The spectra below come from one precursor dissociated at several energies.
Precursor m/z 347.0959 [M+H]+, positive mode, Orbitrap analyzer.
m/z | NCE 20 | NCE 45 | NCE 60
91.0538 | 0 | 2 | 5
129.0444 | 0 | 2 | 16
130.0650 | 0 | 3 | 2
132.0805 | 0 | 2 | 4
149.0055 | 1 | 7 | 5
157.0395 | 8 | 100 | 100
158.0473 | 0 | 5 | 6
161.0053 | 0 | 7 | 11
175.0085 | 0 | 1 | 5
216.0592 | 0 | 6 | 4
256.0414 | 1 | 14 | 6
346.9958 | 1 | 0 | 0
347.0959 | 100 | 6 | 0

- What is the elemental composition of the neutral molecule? C19H14N4OS
- SMILES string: c1ccc(CCc2nnc3sc(-c4cc5ccccc5o4)nn23)cc1
